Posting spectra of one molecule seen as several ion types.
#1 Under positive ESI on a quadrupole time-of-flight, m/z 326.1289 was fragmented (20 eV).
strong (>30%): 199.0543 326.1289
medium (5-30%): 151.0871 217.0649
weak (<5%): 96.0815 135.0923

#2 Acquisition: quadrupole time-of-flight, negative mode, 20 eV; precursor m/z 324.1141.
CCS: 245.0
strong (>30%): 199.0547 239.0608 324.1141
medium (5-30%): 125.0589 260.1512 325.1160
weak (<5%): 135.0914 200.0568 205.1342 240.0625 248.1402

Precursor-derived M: 325.1216 from 326.1289 as [M+H]+, 325.1214 from 324.1141 as [M-H]-.
Formula	C13H19N5O3S
Fragments	from the [M+H]+ precursor, 199.0543 C8H11N2O2S+
Smiles	CC(C)c1nc(NS(=O)(=O)c2cn3c(n2)CCCC3C)no1
